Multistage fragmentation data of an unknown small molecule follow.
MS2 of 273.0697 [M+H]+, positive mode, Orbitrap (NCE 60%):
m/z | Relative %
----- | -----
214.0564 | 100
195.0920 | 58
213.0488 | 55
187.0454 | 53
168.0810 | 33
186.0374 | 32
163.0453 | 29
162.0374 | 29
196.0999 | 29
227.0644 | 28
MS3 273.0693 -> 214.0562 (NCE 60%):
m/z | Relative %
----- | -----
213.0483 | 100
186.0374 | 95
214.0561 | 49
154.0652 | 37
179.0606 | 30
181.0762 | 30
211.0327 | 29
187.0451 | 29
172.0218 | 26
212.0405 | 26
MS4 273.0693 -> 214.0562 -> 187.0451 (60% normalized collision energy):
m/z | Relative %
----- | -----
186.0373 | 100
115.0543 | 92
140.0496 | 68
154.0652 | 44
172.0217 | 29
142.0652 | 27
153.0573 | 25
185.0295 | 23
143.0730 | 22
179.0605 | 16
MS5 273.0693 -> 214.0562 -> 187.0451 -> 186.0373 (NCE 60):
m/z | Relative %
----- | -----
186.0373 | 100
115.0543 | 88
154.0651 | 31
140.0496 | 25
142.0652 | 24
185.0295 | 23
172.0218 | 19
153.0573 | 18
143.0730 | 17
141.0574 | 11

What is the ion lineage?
C14H13N2O2S+ -(C2H3O2)-> C12H10N2S+ -(CHN)-> C11H9NS+ -(H)-> C11H8NS+
Formula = C14H12N2O2S
Smiles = Cc1cc(C)c2c(-n3cccc3)c(C(=O)O)sc2n1
